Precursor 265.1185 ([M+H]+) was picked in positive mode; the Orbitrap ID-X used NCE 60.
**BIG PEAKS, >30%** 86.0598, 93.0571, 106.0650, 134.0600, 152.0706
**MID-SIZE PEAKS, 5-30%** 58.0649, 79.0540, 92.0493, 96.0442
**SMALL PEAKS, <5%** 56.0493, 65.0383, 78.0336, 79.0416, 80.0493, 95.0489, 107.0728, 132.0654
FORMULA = C13H16N2O4
SMILES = O=C(O)C1COCCN1C(=O)CCc1cccnc1
